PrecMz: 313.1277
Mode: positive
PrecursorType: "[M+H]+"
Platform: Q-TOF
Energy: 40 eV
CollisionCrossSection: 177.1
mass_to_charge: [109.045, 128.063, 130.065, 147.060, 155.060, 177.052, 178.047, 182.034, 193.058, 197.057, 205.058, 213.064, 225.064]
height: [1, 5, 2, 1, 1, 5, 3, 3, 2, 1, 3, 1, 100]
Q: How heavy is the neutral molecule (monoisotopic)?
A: 312.1198
Q: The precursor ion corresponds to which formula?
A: C14H16F3N4O+
Q: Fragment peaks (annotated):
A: 225.064 C11H8F3N2+; 205.058 C11H7F2N2+; 178.047 C10H6F2N+
Q: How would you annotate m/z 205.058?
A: C11H7F2N2+
Q: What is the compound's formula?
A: C14H15F3N4O
Q: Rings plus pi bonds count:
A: 8
Q: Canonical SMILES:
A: CCNC(=O)NCc1ccc(-n2ccc(C(F)(F)F)n2)cc1
